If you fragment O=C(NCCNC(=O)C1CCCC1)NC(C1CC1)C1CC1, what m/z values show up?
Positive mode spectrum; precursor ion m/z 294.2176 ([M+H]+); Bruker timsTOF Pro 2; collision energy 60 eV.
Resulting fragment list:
>30%:
65.0386 67.0548 69.0705 77.0390 79.0542
5-30%:
80.0624 87.0559 91.0553 92.0449 93.0711 95.0875 140.1067
Collision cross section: 178.3
